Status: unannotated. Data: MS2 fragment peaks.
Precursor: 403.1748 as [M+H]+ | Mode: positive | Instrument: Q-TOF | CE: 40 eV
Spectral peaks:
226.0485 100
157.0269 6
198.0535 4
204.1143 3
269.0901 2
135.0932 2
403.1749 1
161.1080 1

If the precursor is [M+H]+, then M = 403.1748 - 1.0073 = 402.1675 Da.
Elemental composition C21H21F3N4O (+1.9 ppm, RDBE 12), picked from 126 formulas within 10 ppm.
Fragment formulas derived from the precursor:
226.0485 C11H7F3NO+, loss of C10H15N3
204.1143 C11H14N3O+, loss of C10H8F3N
198.0535 C10H7F3N+, loss of C11H15N3O
This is 1-methyl-2-[4-(4-methylpyridin-2-yl)piperazine-1-carbonyl]-5-(trifluoromethyl)-1H-indole (C21H21F3N4O): c12cc(C(F)(F)F)ccc1n(C)c(C(=O)N1CCN(c3cc(C)ccn3)CC1)c2
